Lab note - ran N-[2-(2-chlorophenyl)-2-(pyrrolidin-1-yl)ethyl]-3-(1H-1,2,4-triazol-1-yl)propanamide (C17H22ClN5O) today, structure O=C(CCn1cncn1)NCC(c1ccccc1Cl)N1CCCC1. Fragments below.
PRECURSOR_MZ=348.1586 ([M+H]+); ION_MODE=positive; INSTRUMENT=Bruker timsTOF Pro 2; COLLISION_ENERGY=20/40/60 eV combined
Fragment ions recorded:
70.040(5) C2H4N3+
72.081(30) C4H10N+
91.054(2) C7H7+
118.065(12) C8H8N+
119.073(13) C8H9N+
124.051(12) C5H6N3O+
137.016(4) C8H6Cl+
154.042(100) C8H9ClN+
208.053(91) C11H11ClNO+
277.086(22) C13H14ClN4O+
279.126(3) C15H20ClN2O+
348.159(51) C17H23ClN5O+
CCS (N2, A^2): 175.8
